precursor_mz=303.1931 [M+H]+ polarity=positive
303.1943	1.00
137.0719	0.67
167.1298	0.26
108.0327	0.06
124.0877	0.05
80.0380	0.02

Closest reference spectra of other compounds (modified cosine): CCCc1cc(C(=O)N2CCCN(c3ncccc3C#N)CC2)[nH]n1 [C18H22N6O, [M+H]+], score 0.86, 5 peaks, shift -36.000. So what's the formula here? C15H22N6O. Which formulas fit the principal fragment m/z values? 167.1298 C8H15N4+; 137.0719 C7H9N2O+; 124.0877 C6H10N3+. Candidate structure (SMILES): CCCc1cc(C(=O)N2CCn3c(nnc3C(C)C)C2)[nH]n1. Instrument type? Bruker timsTOF Pro 2. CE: stepped 20/40/60 eV. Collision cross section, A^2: 180.0.
